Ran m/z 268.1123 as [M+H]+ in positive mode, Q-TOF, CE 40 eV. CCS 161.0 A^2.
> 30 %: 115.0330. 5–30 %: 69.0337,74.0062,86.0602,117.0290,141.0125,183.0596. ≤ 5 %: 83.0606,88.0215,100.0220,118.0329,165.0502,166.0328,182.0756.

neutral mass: 267.1041
fragments: 183.0596 C8H11N2OS+, 182.0756 C8H12N3S+, 141.0125 C5H5N2OS+, 115.0330 C4H7N2S+, 86.0602 C4H8NO+, 83.0606 C4H7N2+, 69.0337 C4H5O+
formula: C12H17N3O2S
smiles: Cc1cc(NC(=O)CCCNC(=O)C2CC2)sn1
